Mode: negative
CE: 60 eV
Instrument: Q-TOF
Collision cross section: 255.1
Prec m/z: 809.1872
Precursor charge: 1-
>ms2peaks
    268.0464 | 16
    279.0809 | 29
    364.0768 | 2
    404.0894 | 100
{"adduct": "[2M-H]-", "neutral_mass": "405.0970", "formula": "C16H18F3N3O4S", "fragments": "279.0809 C13H15N2O3S-", "groups": "amide, sulfonamide, benzene ring, pyridine, trifluoromethyl", "smiles": "CCN(CC)S(=O)(=O)c1ccc2nc(O)cc(C(=O)NCC(F)(F)F)c2c1"}
